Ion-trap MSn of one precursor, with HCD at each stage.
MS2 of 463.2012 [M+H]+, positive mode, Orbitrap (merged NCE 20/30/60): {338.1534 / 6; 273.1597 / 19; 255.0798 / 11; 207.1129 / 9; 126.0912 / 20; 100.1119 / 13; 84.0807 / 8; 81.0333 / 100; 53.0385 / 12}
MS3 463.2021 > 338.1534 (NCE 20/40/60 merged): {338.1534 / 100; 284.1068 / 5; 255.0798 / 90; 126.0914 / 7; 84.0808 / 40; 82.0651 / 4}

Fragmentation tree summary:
C22H31N4O5S+ -(C6H7NO2)-> C16H24N3O3S+
1. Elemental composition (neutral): C22H30N4O5S
2. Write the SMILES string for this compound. O=C(NCc1ccco1)C1CCCN(S(=O)(=O)c2c[nH]c(C(=O)N3CCCCCC3)c2)C1
3. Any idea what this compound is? 1-{[5-(AZEPANE-1-CARBONYL)-1H-PYRROL-3-YL]SULFONYL}-N-[(FURAN-2-YL)METHYL]PIPERIDINE-3-CARBOXAMIDE
